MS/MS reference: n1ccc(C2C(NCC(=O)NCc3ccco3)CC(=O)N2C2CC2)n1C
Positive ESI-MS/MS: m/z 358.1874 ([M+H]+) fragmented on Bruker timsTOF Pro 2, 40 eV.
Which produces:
strong (>30%): 81.034 176.082
medium (5-30%): 95.061 119.061 121.076 148.087 176.119 204.114
CCS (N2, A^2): 183.6
